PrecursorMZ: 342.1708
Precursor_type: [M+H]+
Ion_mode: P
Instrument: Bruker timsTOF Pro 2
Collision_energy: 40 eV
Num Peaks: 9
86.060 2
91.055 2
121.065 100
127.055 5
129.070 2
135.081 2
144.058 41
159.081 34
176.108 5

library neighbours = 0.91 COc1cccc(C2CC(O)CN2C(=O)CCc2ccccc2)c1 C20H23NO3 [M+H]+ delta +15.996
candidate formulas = C20H23NO4 (+2.4 ppm), C10H21F2N7O4 (+3.6 ppm), C17H27NO4S (-7.5 ppm), C14H28ClNO6 (+8.8 ppm); 40 CHNOPSFCl formulas within 10 ppm
formula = C20H23NO4
fragments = 176.108 C11H14NO+; 159.081 C11H11O+; 144.058 C10H8O+; 127.055 C10H7+; 121.065 C8H9O+
diagnostic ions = 121.065 = methoxybenzyl, 91.055 = benzyl/tropylium
smiles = COc1ccc(CC(=O)N2CC(O)CC2c2cccc(OC)c2)cc1
